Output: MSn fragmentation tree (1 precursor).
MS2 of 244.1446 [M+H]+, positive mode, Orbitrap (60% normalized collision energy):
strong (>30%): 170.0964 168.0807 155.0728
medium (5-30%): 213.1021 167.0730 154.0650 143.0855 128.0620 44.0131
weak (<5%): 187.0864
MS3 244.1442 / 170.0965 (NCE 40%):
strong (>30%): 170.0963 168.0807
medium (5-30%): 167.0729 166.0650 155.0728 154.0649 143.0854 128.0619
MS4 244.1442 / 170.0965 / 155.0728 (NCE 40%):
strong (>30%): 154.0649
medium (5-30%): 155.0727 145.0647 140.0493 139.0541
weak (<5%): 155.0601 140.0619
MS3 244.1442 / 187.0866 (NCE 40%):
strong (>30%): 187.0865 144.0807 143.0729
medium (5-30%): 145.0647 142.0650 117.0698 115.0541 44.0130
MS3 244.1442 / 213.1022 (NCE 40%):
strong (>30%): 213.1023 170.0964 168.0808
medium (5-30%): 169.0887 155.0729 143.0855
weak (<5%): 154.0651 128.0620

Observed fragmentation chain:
C14H18N3O+, minus C2H6N2O gives C12H12N+, minus CH3 gives C11H9N+
C14H18N3O+, minus C3H7N gives C11H11N2O+
C14H18N3O+, minus CH5N gives C13H13N2O+
FORMULA	C14H17N3O
CLASS	Indoles and derivatives / Carbazoles
SMILES	CNC1CCc2[nH]c3ccc(C(N)=O)cc3c2C1
NAME	Frovatriptan
